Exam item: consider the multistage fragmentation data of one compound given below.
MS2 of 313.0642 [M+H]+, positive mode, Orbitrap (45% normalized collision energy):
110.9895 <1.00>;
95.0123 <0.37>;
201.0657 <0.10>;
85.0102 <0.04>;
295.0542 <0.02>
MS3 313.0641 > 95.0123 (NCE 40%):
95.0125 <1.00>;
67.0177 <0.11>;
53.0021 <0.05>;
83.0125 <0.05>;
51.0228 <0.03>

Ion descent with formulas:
C16H13N2O3S+ -(C11H10N2OS)-> C5H3O2+
formula: C16H12N2O3S
name: N-{4-[(2-thienylcarbonyl)amino]phenyl}-2-furamide
smiles: O=C(Nc1ccc(NC(=O)c2cccs2)cc1)c1ccco1
